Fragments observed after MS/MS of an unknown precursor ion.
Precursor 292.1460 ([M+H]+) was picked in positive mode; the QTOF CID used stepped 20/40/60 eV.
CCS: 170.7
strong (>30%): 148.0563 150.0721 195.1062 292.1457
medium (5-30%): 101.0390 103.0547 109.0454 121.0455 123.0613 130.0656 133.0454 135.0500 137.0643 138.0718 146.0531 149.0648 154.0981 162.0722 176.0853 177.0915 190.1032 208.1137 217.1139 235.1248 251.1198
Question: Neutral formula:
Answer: C15H18FN3O2
Question: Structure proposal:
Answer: Cc1nonc1CN1CC(C)OC(c2ccc(F)cc2)C1
